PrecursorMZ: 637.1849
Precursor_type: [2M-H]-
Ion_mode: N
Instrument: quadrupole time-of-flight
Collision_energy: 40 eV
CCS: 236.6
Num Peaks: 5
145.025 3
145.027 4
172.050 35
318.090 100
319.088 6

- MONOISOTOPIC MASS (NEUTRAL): 319.0957
- Predicted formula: C18H13N3O3
- Compound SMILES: O=C(NCc1nc2ccccc2[nH]1)c1cc(=O)c2ccccc2o1
